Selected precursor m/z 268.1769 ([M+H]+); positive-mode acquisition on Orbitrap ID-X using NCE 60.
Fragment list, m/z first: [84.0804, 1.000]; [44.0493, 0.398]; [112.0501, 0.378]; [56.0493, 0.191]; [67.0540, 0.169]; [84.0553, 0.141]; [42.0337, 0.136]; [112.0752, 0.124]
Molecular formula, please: C12H21N5O2
Characteristic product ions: 84.0804 = tetrahydropyridinium (piperidine type)
Structure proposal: CCNC(=O)N1CCCC(c2nc(N(C)C)no2)C1
